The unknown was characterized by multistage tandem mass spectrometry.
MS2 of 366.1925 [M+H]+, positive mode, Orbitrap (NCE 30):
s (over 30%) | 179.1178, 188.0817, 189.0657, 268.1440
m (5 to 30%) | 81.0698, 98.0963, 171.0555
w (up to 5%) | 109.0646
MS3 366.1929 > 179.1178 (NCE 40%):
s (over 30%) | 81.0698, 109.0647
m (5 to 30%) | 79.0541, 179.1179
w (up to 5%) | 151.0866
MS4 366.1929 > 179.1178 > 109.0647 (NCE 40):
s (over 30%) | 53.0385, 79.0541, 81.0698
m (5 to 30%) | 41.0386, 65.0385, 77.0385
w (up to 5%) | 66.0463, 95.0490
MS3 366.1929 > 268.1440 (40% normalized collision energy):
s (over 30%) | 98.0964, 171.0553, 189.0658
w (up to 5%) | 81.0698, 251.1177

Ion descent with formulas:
C20H24N5O2+ -(C10H9N3O)-> C10H15N2O+ -(C3H6N2)-> C7H9O+
C20H24N5O2+ -(C4H6N2O)-> C16H18N3O+
Assigned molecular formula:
C20H23N5O2
Top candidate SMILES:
N(C(=O)c1cc(-c2ccccc2)n[nH]1)C1(c2nc(CC)no2)CCCCC1
Known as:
N-[1-(3-ETHYL-1,2,4-OXADIAZOL-5-YL)CYCLOHEXYL]-3-PHENYL-1H-PYRAZOLE-5-CARBOXAMIDE
